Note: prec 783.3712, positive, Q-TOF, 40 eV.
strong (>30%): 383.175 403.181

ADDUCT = [2M+Na]+
NEUTRAL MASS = 380.1911
FORMULA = C20H26F2N2O3
